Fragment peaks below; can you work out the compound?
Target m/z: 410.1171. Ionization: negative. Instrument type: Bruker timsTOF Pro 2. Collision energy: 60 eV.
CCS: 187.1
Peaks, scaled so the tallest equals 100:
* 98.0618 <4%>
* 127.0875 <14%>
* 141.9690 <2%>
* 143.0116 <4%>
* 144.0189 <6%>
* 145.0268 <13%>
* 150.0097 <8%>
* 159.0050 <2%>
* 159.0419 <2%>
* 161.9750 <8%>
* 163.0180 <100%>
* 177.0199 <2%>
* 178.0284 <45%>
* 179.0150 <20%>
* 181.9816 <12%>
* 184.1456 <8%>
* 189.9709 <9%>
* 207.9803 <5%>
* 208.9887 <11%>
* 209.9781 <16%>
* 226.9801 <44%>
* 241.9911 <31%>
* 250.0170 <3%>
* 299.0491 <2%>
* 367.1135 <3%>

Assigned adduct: [M-H]-. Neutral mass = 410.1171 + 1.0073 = 411.1244 Da.
formula_candidates=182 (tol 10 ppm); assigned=C16H21F4N3O3S; error=+1.0 ppm; rdbe=6
Identify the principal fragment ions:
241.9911 C7H4F4NO2S-, loss of C9H16N2O
226.9801 C7H3F4O2S-, loss of C9H17N3O
208.9887 C7H4F3O2S-, loss of C9H16FN3O
184.1456 C9H18N3O-, loss of C7H2F4O2S
145.0268 C7H4F3-, loss of C9H16FN3O3S
143.0116 C7H2F3-, loss of C9H18FN3O3S
127.0875 C6H11N2O-, loss of C10H9F4NO2S
98.0618 C5H8NO-, loss of C11H12F4N2O2S
Output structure NC(=O)C1CCCN(CCCNS(=O)(=O)c2ccc(F)c(C(F)(F)F)c2)C1, formula C16H21F4N3O3S.
